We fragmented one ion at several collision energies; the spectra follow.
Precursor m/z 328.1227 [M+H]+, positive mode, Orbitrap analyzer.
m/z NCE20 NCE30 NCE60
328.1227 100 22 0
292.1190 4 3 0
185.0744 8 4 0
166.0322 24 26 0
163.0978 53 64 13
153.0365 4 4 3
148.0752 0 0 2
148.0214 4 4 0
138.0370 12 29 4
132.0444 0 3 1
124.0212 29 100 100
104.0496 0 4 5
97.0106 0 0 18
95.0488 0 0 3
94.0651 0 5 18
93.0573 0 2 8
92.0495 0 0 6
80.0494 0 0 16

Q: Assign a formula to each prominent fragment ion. 166.0322 C8H8NOS+, 163.0978 C8H11N4+, 138.0370 C7H8NS+, 94.0651 C6H8N+. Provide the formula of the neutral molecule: C16H17N5OS. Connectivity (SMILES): C(Sc1ccc2nnc(C(C)C)n2n1)C(=O)Nc1ccccc1.
